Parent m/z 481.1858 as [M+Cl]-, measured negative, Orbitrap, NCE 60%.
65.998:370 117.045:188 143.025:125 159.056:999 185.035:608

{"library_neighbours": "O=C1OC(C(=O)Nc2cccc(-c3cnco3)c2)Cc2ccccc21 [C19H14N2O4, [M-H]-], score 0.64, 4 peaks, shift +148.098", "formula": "C22H30N4O6", "precursor_ion": "C22H30ClN4O6-", "smiles": "CC(C)(C)OC(=O)Nc1ccc(-c2cc(C(=O)NCCCCCCC(=O)NO)no2)cc1"}
